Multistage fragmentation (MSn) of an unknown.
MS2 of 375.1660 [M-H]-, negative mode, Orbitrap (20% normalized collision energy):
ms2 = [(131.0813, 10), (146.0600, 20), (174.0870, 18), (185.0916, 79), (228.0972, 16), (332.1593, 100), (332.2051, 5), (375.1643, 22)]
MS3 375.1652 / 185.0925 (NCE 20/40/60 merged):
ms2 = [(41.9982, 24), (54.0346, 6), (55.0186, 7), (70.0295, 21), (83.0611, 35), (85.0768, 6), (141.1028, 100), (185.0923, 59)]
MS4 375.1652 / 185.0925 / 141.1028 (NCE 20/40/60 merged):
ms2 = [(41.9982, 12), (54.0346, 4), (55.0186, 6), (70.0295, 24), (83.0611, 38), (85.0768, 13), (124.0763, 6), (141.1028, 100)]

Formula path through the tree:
C18H23N4O5-, minus C10H10N2O2 gives C8H13N2O3-, minus CO2 gives C7H13N2O-
formula: C18H24N4O5
smiles: COc1cccc2ccn(CCC(=O)NC(CCCNC(N)=O)C(=O)O)c12
